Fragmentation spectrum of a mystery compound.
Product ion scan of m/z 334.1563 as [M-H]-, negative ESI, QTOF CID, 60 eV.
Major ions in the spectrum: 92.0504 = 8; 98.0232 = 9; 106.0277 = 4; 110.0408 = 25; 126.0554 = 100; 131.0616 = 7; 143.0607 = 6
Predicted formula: C17H22FN3O3
2D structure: O=C(O)C1CCCN1CC(=O)N1CCN(c2ccccc2F)CC1
What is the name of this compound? (2R)-1-{2-[4-(2-fluorophenyl)piperazin-1-yl]-2-oxoethyl}pyrrolidine-2-carboxylic acid
